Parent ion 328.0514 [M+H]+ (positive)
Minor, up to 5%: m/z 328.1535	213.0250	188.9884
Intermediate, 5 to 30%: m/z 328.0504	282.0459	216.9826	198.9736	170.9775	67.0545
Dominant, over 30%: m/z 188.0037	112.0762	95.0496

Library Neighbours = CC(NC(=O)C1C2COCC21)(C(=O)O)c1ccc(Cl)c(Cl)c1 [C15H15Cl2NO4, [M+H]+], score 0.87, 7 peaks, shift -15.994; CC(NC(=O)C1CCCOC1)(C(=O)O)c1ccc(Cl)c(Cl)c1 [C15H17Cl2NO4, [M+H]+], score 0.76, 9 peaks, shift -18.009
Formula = C15H15Cl2NO3
Rdbe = 8
Smiles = CC(NC(=O)C1CC12CC2)(C(=O)O)c1ccc(Cl)c(Cl)c1
Instrument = Bruker timsTOF Pro 2
Collision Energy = 20 eV
Ccs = 174.6
